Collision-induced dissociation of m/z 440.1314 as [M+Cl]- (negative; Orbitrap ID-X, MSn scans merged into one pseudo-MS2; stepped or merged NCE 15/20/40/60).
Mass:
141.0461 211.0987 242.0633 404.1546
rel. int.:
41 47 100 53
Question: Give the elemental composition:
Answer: C22H23N5OS
Question: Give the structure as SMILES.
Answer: CCn1c(SCC(=O)NCCc2ccccc2)nnc1-c1c[nH]c2ccccc12
